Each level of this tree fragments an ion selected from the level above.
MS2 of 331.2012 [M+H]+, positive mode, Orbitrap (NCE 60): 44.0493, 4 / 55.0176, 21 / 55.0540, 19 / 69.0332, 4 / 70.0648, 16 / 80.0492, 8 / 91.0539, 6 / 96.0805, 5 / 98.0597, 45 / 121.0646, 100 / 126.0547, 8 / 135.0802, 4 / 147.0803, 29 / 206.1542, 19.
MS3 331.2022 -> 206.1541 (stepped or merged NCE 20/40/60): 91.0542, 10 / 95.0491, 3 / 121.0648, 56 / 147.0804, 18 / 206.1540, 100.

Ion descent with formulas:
C19H27N2O3+ -(C6H7NO2)-> C13H20NO+
{"formula": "C19H26N2O3", "smiles": "COc1ccc(CC2CCCN(C(=O)C3CCNC(=O)C3)C2)cc1"}
